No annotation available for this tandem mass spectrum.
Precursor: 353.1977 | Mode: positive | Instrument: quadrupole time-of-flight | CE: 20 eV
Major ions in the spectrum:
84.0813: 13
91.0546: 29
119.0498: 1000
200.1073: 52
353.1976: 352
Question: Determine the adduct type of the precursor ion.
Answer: [M+H]+
Question: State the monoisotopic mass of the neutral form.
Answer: 352.1899
Question: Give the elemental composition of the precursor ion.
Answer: C20H25N4O2+
Question: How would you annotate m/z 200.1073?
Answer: C13H14NO+
Question: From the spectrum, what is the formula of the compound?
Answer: C20H24N4O2
Question: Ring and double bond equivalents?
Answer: 11
Question: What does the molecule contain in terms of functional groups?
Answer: amide, benzene ring, piperidine, pyrimidine
Question: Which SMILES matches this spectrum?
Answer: Cc1ccc(C(=O)N2CCC(NC(=O)C(C)c3cncnc3)CC2)cc1
